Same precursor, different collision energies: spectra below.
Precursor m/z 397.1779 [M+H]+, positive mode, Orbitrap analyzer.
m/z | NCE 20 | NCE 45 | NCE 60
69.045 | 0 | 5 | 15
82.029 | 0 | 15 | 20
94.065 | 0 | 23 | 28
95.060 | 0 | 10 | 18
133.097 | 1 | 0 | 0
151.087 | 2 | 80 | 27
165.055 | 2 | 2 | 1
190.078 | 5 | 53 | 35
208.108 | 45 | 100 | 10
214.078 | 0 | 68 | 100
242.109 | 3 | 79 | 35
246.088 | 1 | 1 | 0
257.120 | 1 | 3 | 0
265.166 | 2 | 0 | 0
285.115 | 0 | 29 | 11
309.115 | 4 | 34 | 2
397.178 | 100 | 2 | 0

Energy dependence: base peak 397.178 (C20H22FN6O2+) at low CE -> 214.078 (C12H9FN3+) at high CE.
Question: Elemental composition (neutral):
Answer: C20H21FN6O2
Question: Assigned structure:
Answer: Cn1c(N2CCC(Nc3nccc(-c4ccccc4F)n3)C2)cc(=O)n(C)c1=O
